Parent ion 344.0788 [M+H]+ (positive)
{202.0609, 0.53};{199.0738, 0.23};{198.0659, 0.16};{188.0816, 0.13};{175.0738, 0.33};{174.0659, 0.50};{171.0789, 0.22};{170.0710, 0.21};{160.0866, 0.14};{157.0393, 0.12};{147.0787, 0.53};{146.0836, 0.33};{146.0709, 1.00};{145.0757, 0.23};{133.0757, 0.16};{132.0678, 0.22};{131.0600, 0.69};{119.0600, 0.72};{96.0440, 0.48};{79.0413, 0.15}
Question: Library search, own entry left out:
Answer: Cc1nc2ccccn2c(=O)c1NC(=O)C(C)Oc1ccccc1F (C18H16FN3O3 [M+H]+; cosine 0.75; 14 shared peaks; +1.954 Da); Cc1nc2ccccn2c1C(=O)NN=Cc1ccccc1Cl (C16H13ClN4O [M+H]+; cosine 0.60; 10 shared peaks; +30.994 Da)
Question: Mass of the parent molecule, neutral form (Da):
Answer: 343.0724
Question: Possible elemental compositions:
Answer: C11H15ClN7O2P (+0.5 ppm), C8H15F5N3O4P (-1.5 ppm), C17H14ClN3O3 (-2.5 ppm), C11H19Cl2F4NO2 (-4.0 ppm), C15H13ClF3N3O (+4.7 ppm); 46 CHNOPSFCl formulas within 5 ppm
Question: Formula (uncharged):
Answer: C17H14ClN3O3
Question: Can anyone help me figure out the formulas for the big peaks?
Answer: 202.0609 C10H8N3O2+, 199.0738 C11H9N3O+, 175.0738 C9H9N3O+, 174.0659 C9H8N3O+, 147.0787 C8H9N3+, 146.0709 C8H8N3+, 131.0600 C8H7N2+, 119.0600 C7H7N2+
Question: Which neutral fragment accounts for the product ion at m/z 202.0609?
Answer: C7H7ClO
Question: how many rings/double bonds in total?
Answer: 12
Question: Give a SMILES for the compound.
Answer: c1(=O)c(NC(=O)COc2ccc(Cl)cc2)c(C)nc2ccccn12
Question: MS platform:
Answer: Orbitrap ID-X
Question: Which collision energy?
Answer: 60% (normalized)
